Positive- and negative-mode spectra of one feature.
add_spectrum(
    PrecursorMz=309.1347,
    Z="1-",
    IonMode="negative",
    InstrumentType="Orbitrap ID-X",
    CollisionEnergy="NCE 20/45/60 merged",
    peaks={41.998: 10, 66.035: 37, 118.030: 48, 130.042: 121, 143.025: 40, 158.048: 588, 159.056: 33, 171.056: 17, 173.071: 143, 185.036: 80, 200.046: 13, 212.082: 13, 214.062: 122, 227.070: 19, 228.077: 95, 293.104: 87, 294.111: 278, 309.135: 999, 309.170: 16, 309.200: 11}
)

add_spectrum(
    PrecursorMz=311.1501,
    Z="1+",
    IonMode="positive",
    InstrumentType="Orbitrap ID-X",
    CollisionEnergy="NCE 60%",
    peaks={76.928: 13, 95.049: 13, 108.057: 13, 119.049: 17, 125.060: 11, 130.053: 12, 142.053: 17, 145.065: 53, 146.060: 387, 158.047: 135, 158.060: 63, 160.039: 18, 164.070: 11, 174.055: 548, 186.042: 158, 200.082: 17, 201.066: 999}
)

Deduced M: 310.1420 from 309.1347 as [M-H]-; 310.1428 from 311.1501 as [M+H]+.
Q: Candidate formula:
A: C17H18N4O2
Q: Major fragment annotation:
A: from the [M+H]+ precursor, 201.066 C11H9N2O2+; 186.042 C10H6N2O2+; 158.060 C10H8NO+; 158.047 C9H6N2O+
Q: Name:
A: 3-(4-methoxyphenyl)-N-[2-(1H-pyrrol-1-yl)ethyl]-1H-pyrazole-4-carboxamide
Q: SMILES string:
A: COc1ccc(-c2[nH]ncc2C(=O)NCCn2cccc2)cc1
